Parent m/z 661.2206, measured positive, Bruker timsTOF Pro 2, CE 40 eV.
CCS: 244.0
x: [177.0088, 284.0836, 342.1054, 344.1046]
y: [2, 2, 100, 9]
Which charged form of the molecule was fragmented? [2M+Na]+. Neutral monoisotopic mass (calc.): 319.1155. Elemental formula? C16H18FN3OS. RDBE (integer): 9. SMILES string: Cc1nc(CNC(=O)N(Cc2ccccc2F)C2CC2)cs1.
